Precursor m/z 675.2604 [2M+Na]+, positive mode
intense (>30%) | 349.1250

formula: C15H17F3N4O
fragments: 349.1250 C15H17F3N4NaO+
rdbe: 8
instrument: Bruker timsTOF Pro 2
collision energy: 40 eV
ccs: 244.1
